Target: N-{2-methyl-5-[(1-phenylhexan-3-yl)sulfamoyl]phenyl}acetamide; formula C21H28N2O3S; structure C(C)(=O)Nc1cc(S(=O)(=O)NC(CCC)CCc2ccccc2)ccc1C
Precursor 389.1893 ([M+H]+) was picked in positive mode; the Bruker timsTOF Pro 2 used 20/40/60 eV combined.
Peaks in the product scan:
strong (>30%): 91.055 [C7H7+] 148.077 [C9H10NO+] 167.087 212.039 [C9H10NO3S+] 229.066
medium (5-30%): 106.067 [C7H8N+] 389.189 [C21H29N2O3S+]
